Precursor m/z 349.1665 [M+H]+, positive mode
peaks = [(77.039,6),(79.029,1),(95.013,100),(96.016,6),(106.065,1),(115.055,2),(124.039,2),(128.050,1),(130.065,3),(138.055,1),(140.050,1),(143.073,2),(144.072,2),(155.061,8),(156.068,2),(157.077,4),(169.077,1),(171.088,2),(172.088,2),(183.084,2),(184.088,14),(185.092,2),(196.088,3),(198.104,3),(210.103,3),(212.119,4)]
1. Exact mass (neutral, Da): 348.1586
2. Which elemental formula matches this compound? C20H20N4O2
3. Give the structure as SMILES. O=C(c1ccco1)N1CCCN(c2ccc(-c3ccccc3)nn2)CC1
4. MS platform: Bruker timsTOF Pro 2
5. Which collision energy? 60 eV
6. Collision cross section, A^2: 179.2
